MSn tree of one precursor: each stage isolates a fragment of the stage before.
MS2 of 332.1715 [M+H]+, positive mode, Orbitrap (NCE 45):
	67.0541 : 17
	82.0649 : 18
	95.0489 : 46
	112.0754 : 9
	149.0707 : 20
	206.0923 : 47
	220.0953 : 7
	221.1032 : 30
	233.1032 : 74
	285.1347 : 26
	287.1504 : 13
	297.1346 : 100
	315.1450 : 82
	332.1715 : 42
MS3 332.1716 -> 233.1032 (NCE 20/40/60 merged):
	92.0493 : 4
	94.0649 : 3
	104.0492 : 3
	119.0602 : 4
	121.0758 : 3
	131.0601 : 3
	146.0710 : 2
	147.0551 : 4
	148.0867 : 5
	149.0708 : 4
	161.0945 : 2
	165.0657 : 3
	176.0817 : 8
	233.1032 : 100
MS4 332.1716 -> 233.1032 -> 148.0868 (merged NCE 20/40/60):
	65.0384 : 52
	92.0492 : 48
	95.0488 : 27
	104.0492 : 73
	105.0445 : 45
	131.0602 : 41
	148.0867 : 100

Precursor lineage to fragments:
C16H22N5O3+ -(C5H9NO)-> C11H13N4O2+ -(C3H3NO2)-> C8H10N3+
Formula: C16H21N5O3. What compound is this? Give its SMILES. O=c1n(C)c(=O)c2c(N3CCC(C(N)=O)CC3)c(C)cnc2n1C.
